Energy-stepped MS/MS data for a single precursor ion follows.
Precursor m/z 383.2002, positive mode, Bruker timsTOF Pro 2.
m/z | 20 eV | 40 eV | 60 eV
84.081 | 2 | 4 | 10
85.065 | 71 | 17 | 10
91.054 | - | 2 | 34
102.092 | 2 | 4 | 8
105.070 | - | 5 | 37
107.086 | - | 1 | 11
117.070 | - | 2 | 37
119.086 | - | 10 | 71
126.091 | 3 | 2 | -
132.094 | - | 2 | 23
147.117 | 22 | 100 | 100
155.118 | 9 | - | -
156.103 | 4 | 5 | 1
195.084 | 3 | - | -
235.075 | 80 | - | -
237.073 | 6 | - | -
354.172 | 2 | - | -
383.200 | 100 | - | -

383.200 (C19H31N2O4S+) is most intense at low collision energy but is overtaken by 147.117 (C11H15+) at high collision energy.
adduct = [M+H]+
fragments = 147.117 C11H15+; 132.094 C10H12+; 85.065 C5H9O+; 84.081 C5H10N+
formula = C19H30N2O4S
smiles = O1CCC(NC(=O)CCNS(=O)(=O)c2c(C)c(C)c(C)c(C)c2C)C1C
name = N-(2-methyloxolan-3-yl)-3-(2,3,4,5,6-pentamethylbenzenesulfonamido)propanamide
